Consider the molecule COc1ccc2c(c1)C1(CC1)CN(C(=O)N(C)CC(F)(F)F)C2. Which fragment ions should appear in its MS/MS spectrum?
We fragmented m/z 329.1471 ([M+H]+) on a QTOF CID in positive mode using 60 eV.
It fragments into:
mz;RA;label
90.035;999;
140.033;181;C4H5F3NO+
158.072;120;C11H10O+
115.055;114;
130.074;48;
129.071;46;
128.063;45;
141.071;36;
145.064;35;C10H9O+
143.050;33;
145.089;30;
188.108;28;
173.085;28;
174.093;24;
Collision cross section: 172.8
